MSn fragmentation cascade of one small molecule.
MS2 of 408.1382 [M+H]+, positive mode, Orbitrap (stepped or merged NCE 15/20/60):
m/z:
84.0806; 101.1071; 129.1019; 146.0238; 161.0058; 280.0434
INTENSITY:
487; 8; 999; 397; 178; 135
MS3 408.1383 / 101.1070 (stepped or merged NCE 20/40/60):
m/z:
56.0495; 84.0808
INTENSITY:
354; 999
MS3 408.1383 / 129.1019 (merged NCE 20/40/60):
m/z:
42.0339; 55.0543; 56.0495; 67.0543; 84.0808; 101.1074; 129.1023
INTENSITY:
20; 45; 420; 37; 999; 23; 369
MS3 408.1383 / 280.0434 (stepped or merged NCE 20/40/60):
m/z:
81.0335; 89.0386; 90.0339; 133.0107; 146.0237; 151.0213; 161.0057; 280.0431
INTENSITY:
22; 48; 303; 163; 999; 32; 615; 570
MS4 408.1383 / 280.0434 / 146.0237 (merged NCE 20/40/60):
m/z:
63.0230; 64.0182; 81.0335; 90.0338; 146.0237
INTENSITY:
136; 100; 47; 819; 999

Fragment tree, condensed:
C22H22N3O3S+, minus C17H9NO3S gives C5H13N2+
C22H22N3O3S+, minus C16H9NO2S gives C6H13N2O+
C22H22N3O3S+, minus C6H12N2O gives C16H10NO2S+, minus C8H6S gives C8H4NO2+
Which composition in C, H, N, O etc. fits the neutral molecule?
C22H21N3O3S
What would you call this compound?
ANA-12
Structural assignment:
c1ccc2sc(C(=O)Nc3ccccc3C(=O)NC3CCCCNC3=O)cc2c1
